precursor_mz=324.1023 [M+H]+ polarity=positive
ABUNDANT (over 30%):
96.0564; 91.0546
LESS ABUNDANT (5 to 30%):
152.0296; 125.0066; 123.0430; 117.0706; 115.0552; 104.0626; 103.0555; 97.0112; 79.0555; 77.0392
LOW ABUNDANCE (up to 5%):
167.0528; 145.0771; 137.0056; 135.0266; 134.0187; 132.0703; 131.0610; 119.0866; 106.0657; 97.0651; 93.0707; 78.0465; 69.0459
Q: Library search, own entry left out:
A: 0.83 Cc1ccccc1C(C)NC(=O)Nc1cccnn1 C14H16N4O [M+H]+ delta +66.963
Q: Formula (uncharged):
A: C14H17N3O4S
Q: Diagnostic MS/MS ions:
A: 91.0546 = benzyl/tropylium, 77.0392 = phenyl
Q: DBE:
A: 8
Q: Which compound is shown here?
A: 1-methyl-4-[3-(propan-2-yl)benzenesulfonamido]-1H-pyrazole-5-carboxylic acid
Q: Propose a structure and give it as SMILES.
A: CC(C)c1cccc(S(=O)(=O)Nc2cnn(C)c2C(=O)O)c1
Q: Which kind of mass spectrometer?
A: Bruker timsTOF Pro 2
Q: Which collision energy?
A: 60 eV
Q: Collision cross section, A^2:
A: 180.2
